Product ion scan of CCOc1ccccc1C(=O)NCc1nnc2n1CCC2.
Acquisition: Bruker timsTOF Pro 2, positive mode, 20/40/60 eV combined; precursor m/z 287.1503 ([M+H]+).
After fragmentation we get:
x=77.0388 y=124
x=93.0342 y=211
x=103.0549 y=145
x=121.0293 y=800
x=121.0656 y=583
x=131.0500 y=229
x=149.0605 y=999
x=287.1508 y=925
Ion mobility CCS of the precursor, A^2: 169.2
